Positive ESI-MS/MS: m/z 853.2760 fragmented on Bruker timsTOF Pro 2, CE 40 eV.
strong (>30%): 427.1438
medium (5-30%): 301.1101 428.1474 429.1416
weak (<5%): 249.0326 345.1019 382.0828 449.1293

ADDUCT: [2M+H]+
FORMULA: C21H22N4O4S
FRAGMENTS: 427.1438 C21H23N4O4S+; 345.1019 C16H17N4O3S+
GROUPS: amide; benzene ring; furan; thiazole
SMILES: Cc1occc1C(=O)Nc1nc(CC(=O)NCc2ccc(C(=O)N(C)C)cc2)cs1
